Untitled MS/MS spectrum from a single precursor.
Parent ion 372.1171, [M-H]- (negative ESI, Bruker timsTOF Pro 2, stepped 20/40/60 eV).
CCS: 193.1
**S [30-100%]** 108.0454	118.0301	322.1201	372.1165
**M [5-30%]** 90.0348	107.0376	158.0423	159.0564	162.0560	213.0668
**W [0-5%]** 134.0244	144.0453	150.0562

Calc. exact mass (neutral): 373.1238. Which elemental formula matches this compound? C19H17F2N3O3. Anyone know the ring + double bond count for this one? 12. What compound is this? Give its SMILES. O=C(CCCc1nc(-c2ccccc2)no1)Nc1ccccc1OC(F)F.
